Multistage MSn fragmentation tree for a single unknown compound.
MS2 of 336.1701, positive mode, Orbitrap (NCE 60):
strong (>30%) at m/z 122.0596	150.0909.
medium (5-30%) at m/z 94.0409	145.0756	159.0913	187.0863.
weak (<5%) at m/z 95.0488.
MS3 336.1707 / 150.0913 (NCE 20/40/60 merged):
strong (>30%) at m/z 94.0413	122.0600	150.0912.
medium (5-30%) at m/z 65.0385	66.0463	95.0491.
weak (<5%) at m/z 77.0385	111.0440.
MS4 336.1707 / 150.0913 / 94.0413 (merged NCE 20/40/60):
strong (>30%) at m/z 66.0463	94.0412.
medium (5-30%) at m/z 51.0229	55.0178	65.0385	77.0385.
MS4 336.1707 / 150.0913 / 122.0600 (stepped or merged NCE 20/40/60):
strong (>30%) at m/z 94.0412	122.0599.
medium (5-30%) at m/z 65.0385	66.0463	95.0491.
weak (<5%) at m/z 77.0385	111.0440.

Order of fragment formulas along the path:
C20H22N3O2+, minus C11H10N2O gives C9H12NO+, minus C3H6N gives C6H6O+
C20H22N3O2+, minus C11H10N2O gives C9H12NO+, minus C2H4 gives C7H8NO+
Q: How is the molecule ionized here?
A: [M+H]+
Q: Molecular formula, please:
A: C20H21N3O2
Q: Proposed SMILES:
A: CCOc1ccc(N2CC(c3nc4ccc(C)cc4[nH]3)CC2=O)cc1
